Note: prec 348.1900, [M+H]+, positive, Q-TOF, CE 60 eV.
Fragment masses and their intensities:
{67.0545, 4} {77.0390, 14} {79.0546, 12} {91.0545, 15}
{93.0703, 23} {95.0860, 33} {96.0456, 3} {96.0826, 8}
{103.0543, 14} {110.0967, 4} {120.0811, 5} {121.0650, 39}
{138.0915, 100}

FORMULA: C16H24F3N3O2
PRECURSOR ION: C16H25F3N3O2+
NAME: rac-3-[(3aR,7aS)-2-oxo-octahydro-1H-indol-3a-yl]-1-(1-cyclopentyl-2,2,2-trifluoroethyl)urea
SMILES: C1CCCC1C(NC(=O)NC12CCCCC1NC(=O)C2)C(F)(F)F
